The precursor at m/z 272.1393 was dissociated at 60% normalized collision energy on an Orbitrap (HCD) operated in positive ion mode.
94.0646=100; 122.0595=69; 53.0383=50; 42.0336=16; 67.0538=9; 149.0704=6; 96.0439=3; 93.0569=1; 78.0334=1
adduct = [M+H]+
formula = C15H17N3O2
precursor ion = C15H18N3O2+
groups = amide, pyridine
smiles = CCN(C(=O)c1oc(C2CC2)nc1C)c1ccncc1
